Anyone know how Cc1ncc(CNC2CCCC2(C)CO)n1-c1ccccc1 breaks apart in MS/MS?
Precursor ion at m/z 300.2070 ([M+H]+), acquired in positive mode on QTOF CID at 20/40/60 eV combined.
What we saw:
77.039:3 91.055:18 103.055:6 117.058:10 118.066:23 130.066:9 159.092:83 171.092:36 300.208:100
